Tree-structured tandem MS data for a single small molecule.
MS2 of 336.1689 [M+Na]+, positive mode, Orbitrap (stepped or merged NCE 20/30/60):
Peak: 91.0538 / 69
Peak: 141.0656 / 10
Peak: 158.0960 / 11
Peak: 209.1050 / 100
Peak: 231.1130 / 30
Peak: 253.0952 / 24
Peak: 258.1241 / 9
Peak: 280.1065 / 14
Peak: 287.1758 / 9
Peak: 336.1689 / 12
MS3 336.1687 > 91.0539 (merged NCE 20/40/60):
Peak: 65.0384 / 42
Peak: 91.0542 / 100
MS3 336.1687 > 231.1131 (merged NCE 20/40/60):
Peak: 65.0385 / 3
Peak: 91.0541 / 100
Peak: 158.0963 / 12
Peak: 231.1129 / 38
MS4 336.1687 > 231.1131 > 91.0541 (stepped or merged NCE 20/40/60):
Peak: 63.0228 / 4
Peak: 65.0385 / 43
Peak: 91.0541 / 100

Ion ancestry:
C18H23N3NaO2+ -(C11H16N3NaO2)-> C7H7+
C18H23N3NaO2+ -(C5H8NNa)-> C13H15N2O2+ -(C6H8N2O2)-> C7H7+
Empirical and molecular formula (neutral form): C18H23N3O2. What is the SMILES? CC(C)(C)OC(=O)N1CC2CC1C(C#N)N2Cc1ccccc1.
